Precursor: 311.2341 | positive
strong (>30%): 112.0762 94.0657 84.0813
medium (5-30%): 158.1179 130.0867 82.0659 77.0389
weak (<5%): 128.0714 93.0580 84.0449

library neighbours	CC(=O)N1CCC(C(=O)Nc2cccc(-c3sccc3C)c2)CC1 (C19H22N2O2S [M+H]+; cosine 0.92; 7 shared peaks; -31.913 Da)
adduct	[M+H]+
formula	C17H30N2O3
diagnostic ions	84.0813 = tetrahydropyridinium (piperidine type)
rdbe	4
groups	ester, urea, piperidine
smiles	CCOC(=O)C1CCN(C(=O)NC2CCCC(C)C2C)CC1
name	ethyl 1-[(2,3-dimethylcyclohexyl)carbamoyl]piperidine-4-carboxylate
instrument	Bruker timsTOF Pro 2
collision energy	60 eV
ccs	178.9
